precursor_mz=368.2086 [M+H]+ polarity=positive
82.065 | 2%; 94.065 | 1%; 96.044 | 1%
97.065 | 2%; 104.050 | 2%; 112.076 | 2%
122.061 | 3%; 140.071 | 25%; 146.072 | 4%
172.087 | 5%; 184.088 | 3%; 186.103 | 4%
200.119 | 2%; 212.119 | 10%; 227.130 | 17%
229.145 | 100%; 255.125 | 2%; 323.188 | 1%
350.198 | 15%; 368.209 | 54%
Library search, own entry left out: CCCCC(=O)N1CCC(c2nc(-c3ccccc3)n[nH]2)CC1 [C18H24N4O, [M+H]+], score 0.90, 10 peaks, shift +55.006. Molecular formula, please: C20H25N5O2. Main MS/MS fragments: 229.145 C13H17N4+, 227.130 C13H15N4+, 140.071 C7H10NO2+. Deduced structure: O=C1CCC(CCC(=O)N2CCC(c3nc(-c4ccccc4)n[nH]3)CC2)N1. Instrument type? Bruker timsTOF Pro 2. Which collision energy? 20/40/60 eV combined. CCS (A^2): 185.7.
